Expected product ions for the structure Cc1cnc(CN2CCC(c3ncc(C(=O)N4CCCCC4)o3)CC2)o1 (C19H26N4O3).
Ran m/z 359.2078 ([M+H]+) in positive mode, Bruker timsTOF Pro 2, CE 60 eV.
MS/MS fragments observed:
[276.172, 5.7] (C15H22N3O2+)
[233.129, 46.9] (C13H17N2O2+)
[205.134, 10.4] (C12H17N2O+)
[165.103, 11.9] (C9H13N2O+)
[154.087, 5.0]
[150.056, 9.2] (C8H8NO2+)
[148.040, 39.9] (C8H6NO2+)
[137.108, 14.5] (C8H13N2+)
[136.077, 11.5] (C8H10NO+)
[135.092, 11.6] (C8H11N2+)
[124.077, 6.2] (C7H10NO+)
[122.061, 13.4] (C7H8NO+)
[120.045, 5.7] (C7H6NO+)
[108.082, 9.3] (C7H10N+)
[96.082, 100.0] (C6H10N+)
[94.066, 21.1] (C6H8N+)
[92.051, 6.7] (C6H6N+)
[81.058, 5.4] (C5H7N+)
[81.035, 4.8] (C5H5O+)
[80.051, 6.2] (C5H6N+)
